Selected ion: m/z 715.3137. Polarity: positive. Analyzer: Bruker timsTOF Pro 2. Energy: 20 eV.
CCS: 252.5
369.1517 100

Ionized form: [2M+Na]+
Provide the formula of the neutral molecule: C15H21F3N4O2
